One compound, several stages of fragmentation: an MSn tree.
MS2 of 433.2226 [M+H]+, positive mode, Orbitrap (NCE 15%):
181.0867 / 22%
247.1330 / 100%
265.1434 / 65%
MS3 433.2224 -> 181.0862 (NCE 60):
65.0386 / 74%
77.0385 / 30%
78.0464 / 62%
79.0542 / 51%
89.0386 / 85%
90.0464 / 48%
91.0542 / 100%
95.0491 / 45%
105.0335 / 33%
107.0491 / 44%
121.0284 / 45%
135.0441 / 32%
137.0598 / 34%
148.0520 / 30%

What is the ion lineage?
C24H33O7+ -(C14H20O4)-> C10H13O3+
Which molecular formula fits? C24H32O7. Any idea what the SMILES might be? COc1cc(C2OC(c3cc(OC)c(OC)c(OC)c3)C(C)C2C)cc(OC)c1OC. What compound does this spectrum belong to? (2R,3R,4R,5R)-3,4-dimethyl-2,5-bis(3,4,5-trimethoxyphenyl)oxolane.
